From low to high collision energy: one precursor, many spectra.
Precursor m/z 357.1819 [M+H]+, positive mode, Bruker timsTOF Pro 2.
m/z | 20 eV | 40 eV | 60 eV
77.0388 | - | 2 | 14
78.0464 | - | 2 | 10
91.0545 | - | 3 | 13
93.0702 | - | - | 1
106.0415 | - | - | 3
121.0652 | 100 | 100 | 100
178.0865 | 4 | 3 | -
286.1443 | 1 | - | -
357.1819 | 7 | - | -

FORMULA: C20H24N2O4
SMILES: COc1ccc(CN(C)CC(=O)Nc2ccc3c(c2)OCCCO3)cc1
